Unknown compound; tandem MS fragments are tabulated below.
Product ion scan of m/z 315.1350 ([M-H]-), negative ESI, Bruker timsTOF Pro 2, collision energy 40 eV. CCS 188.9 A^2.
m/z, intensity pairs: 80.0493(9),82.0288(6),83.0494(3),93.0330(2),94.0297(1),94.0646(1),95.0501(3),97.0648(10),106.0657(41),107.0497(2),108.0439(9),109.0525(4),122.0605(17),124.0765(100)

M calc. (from [M-H]-): 315.1350 + 1.0073 = 316.1423 Da
Of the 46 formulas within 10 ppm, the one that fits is C17H20N2O4 (-0.1 ppm, RDBE 9).
So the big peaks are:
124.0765 C7H10NO-, loss of C10H9NO3
122.0605 C7H8NO-, loss of C10H11NO3
108.0439 C6H6NO-, loss of C11H13NO3
106.0657 C7H8N-, loss of C10H11NO4
95.0501 C6H7O-, loss of C11H12N2O3
82.0288 C4H4NO-, loss of C13H15NO3
80.0493 C5H6N-, loss of C12H13NO4
Putative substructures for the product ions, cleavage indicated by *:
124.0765 *Cc1ncc(C(C)C)o1
122.0605 *Cc1ncc(C(C)C)o1
108.0439 *c1ncc(C(C)C)o1
95.0501 *Oc1ccccc1*
The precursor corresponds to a C17H20N2O4 species with structure CC(C)c1cnc(CN2CCOc3ccccc3C2C(=O)O)o1.
